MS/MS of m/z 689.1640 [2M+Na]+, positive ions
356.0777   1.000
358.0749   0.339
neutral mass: 333.0880
formula: C16H16ClN3O3
precursor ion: C32H32Cl2N6NaO6+
rdbe: 10
instrument: Bruker timsTOF Pro 2
collision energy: 20 eV
ccs: 241.5
